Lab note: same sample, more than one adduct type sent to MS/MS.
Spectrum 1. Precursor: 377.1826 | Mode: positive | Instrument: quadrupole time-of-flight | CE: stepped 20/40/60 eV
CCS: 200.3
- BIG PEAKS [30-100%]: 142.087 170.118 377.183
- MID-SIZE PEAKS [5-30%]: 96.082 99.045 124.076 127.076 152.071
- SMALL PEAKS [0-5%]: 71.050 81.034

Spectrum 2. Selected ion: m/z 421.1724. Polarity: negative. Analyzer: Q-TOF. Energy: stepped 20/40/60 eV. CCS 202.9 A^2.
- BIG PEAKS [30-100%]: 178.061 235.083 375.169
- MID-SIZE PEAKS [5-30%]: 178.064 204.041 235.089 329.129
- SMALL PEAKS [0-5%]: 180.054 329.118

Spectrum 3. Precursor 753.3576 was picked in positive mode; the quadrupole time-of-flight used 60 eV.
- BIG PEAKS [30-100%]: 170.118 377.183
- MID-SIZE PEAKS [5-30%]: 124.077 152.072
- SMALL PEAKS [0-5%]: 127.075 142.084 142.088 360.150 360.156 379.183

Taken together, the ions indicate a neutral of 376.1753 from 377.1826 as [M+H]+; 376.1742 from 421.1724 as [M+HCOO]-; 376.1752 from 753.3576 as [2M+H]+.
1. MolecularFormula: C18H24N4O5
2. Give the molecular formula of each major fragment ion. from the [M+H]+ precursor, 170.118 C9H16NO2+; 152.071 C8H10NO2+; 142.087 C7H12NO2+; 124.076 C7H10NO+; 99.045 C5H7O2+
3. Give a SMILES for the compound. N1(CC(=O)Nc2cc(C(N)=O)cc(C(N)=O)c2)CCCC(C(=O)OCC)C1
